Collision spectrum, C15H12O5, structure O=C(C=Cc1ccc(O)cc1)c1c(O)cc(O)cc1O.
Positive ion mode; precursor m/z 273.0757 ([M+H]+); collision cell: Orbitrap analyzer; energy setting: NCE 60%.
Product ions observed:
small peaks: 97.0281 [C5H5O2+] / 107.0489
mid-size peaks: 67.0175 / 68.9968 / 69.0332 / 91.0539 [C7H7+] / 95.0488 [C6H7O+] / 147.0440 [C9H7O2+]
big peaks: 119.0490 [C8H7O+] / 153.0181 [C7H5O4+]
